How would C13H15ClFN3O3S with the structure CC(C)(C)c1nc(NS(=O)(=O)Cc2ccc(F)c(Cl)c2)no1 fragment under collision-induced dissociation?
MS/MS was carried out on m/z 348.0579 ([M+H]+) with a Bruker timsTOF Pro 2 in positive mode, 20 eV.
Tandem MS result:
strong (>30%): 143.006 [C7H5ClF+] 284.097
medium (5-30%): 154.098 158.017 264.090 348.058 [C13H16ClFN3O3S+]
weak (<5%): 171.012 188.050 200.039 255.070
